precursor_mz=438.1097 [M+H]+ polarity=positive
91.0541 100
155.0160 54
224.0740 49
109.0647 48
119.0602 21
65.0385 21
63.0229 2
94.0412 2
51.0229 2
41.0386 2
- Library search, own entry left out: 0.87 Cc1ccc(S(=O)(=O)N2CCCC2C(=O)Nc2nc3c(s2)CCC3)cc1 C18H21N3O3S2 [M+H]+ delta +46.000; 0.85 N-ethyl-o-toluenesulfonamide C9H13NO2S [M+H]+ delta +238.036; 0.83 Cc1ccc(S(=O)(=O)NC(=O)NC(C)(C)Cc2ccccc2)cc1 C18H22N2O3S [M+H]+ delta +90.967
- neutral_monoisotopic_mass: 437.1021
- Possible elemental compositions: C20H18F3N3O3S (+0.7 ppm), C19H29Cl2NO2S2 (+1.7 ppm), C15H29Cl2NO7S (-4.0 ppm); 131 CHNOPSFCl formulas within 5 ppm
- What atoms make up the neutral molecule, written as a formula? C20H18F3N3O3S
- Rings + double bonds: 12
- Assigned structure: Cc1cccc(S(=O)(=O)N2CCCC2c2nc(-c3cccc(C(F)(F)F)c3)no2)c1
- Give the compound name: 5-[1-(3-METHYLBENZENESULFONYL)PYRROLIDIN-2-YL]-3-[3-(TRIFLUOROMETHYL)PHENYL]-1,2,4-OXADIAZOLE
- Instrument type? Orbitrap ID-X, MSn scans merged into one pseudo-MS2
- Which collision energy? NCE 20/30/40/60 merged
